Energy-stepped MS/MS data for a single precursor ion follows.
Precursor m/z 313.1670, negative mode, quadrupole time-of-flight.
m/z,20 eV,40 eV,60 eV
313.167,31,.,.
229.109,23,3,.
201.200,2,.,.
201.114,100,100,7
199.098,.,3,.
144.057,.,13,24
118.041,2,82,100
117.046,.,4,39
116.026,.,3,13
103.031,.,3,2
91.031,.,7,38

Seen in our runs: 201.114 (C11H13N4-) tops the low-energy scan, 118.041 (C6H4N3-) tops the high-energy scan.
1. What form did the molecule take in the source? [M-H]-
2. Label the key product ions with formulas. 229.109 C12H13N4O-, 201.114 C11H13N4-, 144.057 C8H6N3-, 118.041 C6H4N3-, 117.046 C7H5N2-, 116.026 C6H2N3-, 91.031 C5H3N2-
3. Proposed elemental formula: C17H22N4O2
4. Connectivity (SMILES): C1CC1C(C)(O)C(=O)N1CCC(Nc2ccc(C#N)cn2)CC1
5. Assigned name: 6-{[1-(2-cyclopropyl-2-hydroxypropanoyl)piperidin-4-yl]amino}pyridine-3-carbonitrile
